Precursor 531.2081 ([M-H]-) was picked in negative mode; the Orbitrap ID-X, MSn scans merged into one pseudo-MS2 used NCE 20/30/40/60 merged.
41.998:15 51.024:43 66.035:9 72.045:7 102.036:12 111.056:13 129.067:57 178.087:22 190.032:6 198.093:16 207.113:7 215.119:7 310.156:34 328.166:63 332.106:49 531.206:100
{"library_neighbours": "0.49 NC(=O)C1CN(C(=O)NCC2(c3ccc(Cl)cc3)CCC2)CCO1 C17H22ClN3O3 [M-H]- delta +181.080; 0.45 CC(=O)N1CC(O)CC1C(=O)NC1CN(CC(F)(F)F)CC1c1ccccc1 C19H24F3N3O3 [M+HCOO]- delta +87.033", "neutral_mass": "532.2156", "candidate_formulas": "C26H33FN4O5S (-0.4 ppm), C18H37N4O12P (+1.5 ppm), C24H30ClF5N6 (+2.5 ppm), C22H29FN10O3S (+4.7 ppm); 206 CHNOPSFCl formulas within 5 ppm", "formula": "C26H33FN4O5S", "smiles": "Cc1ncsc1-c1ccc(CNC(=O)C2CC(O)CN2C(=O)C(NC(=O)C2(F)CC2)C(C)(C)C)c(O)c1"}
